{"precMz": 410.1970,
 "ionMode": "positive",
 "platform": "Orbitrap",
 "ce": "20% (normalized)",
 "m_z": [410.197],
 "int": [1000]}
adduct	[M+H]+
neutral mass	409.1903
candidate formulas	C15H29F2N7S2 (+0.8 ppm), C25H23N5O (-1.3 ppm), C24H27NO5 (+2.0 ppm), C13H31F3N5O2PS (+2.2 ppm), C10H30ClFN9O3P (+3.8 ppm); 43 CHNOPSFCl formulas within 5 ppm
formula	C25H23N5O
rdbe	17
